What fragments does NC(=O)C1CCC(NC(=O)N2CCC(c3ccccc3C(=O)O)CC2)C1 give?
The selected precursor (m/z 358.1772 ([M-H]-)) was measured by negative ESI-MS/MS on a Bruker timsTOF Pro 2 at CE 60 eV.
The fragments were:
72.045,"3"
77.039,"20"
110.060,"30"
115.055,"5"
127.087,"100"
142.067,"10"
158.097,"51"
CCS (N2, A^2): 182.3
